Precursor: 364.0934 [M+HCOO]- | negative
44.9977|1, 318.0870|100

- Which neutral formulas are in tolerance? C8H19FN3O7P (+2.3 ppm), C10H15ClFN7O2 (-2.4 ppm), C13H13F4N3O2 (+2.5 ppm), C12H19Cl2N5O (-4.6 ppm); 32 CHNOPSFCl formulas within 5 ppm
- What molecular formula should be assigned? C13H13F4N3O2
- Which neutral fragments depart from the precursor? CH2O2 (formic acid from the adduct) to 318.0870
- Double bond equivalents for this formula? 7
- Top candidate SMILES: O=C(CN1CCN(c2ccc(F)cc2)C1=O)NCC(F)(F)F
- MS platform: Orbitrap ID-X
- Energy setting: 15% (normalized)
